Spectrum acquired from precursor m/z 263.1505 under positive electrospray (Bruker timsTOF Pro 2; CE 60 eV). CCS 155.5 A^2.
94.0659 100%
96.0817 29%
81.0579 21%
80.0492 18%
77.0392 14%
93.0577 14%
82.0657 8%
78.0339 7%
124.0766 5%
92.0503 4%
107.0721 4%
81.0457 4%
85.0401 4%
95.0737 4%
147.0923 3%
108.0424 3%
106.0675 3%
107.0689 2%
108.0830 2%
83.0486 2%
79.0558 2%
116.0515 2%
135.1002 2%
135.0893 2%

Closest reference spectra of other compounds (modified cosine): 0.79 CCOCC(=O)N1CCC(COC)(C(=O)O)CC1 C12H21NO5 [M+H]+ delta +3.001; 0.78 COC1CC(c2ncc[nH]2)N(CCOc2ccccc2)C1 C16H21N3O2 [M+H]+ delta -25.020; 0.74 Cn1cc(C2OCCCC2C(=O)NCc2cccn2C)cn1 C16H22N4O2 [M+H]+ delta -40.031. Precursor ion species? [M+H]+. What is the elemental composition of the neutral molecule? C13H18N4O2. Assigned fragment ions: 96.0817 C6H10N+, 94.0659 C6H8N+, 81.0579 C5H7N+, 80.0492 C5H6N+, 77.0392 C6H5+. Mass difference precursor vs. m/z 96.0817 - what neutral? C7H9N3O2. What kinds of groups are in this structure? tertiary amine, morpholine. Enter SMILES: Cc1nnc(CN2CCOCC2c2cccn2C)o1.
